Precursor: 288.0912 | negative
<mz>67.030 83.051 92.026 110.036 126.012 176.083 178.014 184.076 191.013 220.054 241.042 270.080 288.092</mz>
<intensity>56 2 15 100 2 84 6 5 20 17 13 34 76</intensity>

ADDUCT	[M-H]-
NEUTRAL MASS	289.0982
FORMULA	C15H16ClN3O
FRAGMENTS	270.080 C15H13ClN3-; 191.013 C10H6ClNO-; 176.083 C9H10N3O-; 110.036 C4H4N3O-; 67.030 C3H3N2-
GROUPS	amide, benzene ring, pyrazole, aryl chloride
SMILES	O=C(NC1(c2cccc(Cl)c2)CCCC1)c1cc[nH]n1
INSTRUMENT	Bruker timsTOF Pro 2
COLLISION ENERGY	40 eV
CCS	172.5
